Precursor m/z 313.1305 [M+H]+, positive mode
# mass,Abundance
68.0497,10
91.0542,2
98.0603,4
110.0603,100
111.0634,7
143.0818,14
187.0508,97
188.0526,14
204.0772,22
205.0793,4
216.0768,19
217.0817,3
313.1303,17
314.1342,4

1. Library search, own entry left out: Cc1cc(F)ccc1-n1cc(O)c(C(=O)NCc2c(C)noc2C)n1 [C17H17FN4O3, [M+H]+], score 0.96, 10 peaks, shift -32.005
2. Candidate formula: C16H16N4O3
3. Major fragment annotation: 216.0768 C11H10N3O2+; 204.0772 C10H10N3O2+; 187.0508 C10H7N2O2+; 110.0603 C6H8NO+; 68.0497 C4H6N+
4. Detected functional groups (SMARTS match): amide; benzene ring; pyrazole
5. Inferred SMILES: Cc1noc(C)c1CNC(=O)c1nn(-c2ccccc2)cc1O
6. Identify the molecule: N-[(3,5-dimethyl-1,2-oxazol-4-yl)methyl]-4-hydroxy-1-phenyl-1H-pyrazole-3-carboxamide
7. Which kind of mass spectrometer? Bruker timsTOF Pro 2
8. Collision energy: 20 eV
9. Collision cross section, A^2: 182.0
